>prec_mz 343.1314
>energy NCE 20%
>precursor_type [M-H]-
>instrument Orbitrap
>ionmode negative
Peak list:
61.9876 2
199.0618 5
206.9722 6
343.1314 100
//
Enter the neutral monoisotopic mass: 344.1386
Precursor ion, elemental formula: C19H15N6O-
Peak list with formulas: 199.0618 C10H7N4O-
What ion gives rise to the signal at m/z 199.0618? C10H7N4O-
Based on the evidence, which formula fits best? C19H16N6O
Sum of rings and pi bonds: 15
2D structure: Cc1nc(-c2cccc(NC(=O)c3ccc(-n4ccnc4)cc3)c2)n[nH]1
